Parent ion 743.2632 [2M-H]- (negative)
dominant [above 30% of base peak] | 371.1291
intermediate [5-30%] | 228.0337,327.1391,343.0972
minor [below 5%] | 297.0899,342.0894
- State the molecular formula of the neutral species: C16H24N2O6S
- Ion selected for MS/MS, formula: C32H47N4O12S2-
- Formula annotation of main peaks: 343.0972 C14H19N2O6S-, 228.0337 C9H10NO4S-
- SMILES: N1(S(=O)(=O)c2ccc(OCC)c(OCC)c2)CCN(CC(=O)O)CC1
- Instrument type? Bruker timsTOF Pro 2
- CE: stepped 20/40/60 eV
- Collision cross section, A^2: 251.9
